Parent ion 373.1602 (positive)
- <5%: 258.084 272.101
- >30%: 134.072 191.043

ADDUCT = [M+H]+
CANDIDATE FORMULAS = C17H22F6O2 (+1.4 ppm), C15H19F3N6O2 (+2.1 ppm), C16H27ClF2O5 (+3.8 ppm), C10H17F5N10 (-7.7 ppm), C15H25FN6S2 (-9.9 ppm); 96 CHNOPSFCl formulas within 10 ppm
FORMULA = C15H19F3N6O2
PRECURSOR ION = C15H20F3N6O2+
FRAGMENTS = 191.043 C7H6F3N2O+
SMILES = O(C)Cc1nc2n(n1)CC(NC(=O)c1cn(CC(F)(F)F)nc1C)CC2
INSTRUMENT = Bruker timsTOF Pro 2
COLLISION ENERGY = 40 eV
CCS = 189.4
